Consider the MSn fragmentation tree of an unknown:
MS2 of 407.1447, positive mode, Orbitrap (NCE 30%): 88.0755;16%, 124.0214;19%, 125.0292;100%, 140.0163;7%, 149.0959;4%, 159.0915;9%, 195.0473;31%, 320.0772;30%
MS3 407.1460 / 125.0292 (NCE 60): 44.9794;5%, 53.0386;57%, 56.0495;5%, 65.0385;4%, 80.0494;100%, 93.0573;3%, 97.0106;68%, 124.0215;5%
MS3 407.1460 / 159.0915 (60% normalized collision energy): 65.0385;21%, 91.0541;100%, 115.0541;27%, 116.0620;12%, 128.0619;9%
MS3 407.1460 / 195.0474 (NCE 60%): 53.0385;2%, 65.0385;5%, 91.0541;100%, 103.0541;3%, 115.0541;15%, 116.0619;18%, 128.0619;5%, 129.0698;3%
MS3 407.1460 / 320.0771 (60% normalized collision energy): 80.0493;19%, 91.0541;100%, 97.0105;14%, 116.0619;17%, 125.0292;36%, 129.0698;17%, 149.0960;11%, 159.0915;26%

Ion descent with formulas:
C20H27N2O3S2+, minus C14H20NO3S gives C6H7NS+
C20H27N2O3S2+, minus C10H16N2OS gives C10H11O2S+
C20H27N2O3S2+, minus C4H9NO gives C16H18NO2S2+
{"adduct": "[M+H]+", "formula": "C20H26N2O3S2", "smiles": "O=S(=O)(NCC(c1cccs1)N1CCOCC1)c1ccc2c(c1)CCCC2"}
